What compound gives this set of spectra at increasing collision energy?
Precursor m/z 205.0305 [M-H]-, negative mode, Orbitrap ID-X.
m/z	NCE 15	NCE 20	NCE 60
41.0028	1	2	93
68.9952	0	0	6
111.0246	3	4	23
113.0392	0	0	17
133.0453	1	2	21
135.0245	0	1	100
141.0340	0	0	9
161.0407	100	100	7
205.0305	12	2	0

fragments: 161.0407 C10H6FO-, 133.0453 C9H6F-, 113.0392 C9H5-, 111.0246 C6H4FO-
formula: C11H7FO3
smiles: c1cc(F)cc(C(=O)O)c1-c1ccoc1
name: 5-fluoro-2-(furan-3-yl)benzoic acid
